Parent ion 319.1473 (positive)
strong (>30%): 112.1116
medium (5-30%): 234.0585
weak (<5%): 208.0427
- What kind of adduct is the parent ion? [M+H]+
- Molecular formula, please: C17H22N2O2S
- Any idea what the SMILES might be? CC(CS(=O)(=O)c1cccc2cccnc12)N1CCCCC1
- Which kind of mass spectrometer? Orbitrap ID-X
- Collision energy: 30% (normalized)
